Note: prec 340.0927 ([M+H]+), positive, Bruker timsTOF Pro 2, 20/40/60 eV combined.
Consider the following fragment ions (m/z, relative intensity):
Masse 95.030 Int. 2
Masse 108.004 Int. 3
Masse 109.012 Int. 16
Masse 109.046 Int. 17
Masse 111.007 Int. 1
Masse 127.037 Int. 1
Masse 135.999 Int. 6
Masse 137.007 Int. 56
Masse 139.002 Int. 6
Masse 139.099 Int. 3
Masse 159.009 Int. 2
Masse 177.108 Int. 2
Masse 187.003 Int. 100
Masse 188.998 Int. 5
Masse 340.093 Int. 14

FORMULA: C15H15F2N3O2S
SMILES: c1(C2CCN(C(=O)c3ccc(SC(F)F)cc3)C2)nc(C)no1
